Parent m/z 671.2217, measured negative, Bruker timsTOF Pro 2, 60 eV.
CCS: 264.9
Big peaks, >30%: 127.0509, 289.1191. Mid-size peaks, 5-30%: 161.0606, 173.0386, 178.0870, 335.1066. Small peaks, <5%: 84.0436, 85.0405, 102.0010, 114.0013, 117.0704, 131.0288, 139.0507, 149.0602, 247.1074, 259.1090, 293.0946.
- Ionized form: [2M-H]-
- Candidate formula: C16H20N2O4S
- Structure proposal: CC(=O)N1CSCC1C(=O)NCC(Cc1ccccc1)C(=O)O
